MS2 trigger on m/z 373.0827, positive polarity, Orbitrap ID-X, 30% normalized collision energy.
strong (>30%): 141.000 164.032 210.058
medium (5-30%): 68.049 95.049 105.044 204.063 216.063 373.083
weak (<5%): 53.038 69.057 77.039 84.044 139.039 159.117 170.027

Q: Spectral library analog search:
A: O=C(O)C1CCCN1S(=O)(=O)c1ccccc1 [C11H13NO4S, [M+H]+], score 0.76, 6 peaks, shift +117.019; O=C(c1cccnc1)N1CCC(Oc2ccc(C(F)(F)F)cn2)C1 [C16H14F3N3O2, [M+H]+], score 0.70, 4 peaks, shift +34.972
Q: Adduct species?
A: [M+H]+
Q: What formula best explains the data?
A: C16H15F3N2O3S
Q: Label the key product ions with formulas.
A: 216.063 C10H9F3NO+; 210.058 C10H12NO2S+; 204.063 C9H9F3NO+; 170.027 C7H8NO2S+; 164.032 C6H5F3NO+; 141.000 C6H5O2S+; 84.044 C4H6NO+; 68.049 C4H6N+
Q: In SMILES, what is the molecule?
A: O=S(=O)(c1ccccc1)N1CCC(Oc2cc(C(F)(F)F)ccn2)C1
